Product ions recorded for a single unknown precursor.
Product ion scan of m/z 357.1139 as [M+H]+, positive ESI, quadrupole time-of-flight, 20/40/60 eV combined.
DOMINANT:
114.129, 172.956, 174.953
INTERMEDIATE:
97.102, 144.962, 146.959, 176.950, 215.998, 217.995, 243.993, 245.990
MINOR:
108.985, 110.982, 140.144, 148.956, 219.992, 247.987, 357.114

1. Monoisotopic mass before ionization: 356.1058
2. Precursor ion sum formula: C17H23Cl2N2O2+
3. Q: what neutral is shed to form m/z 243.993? C7H15N
4. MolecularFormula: C17H22Cl2N2O2
5. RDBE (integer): 7
6. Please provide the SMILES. CC(NC(=O)c1cccc(Cl)c1Cl)C(=O)NC1CCCCCC1
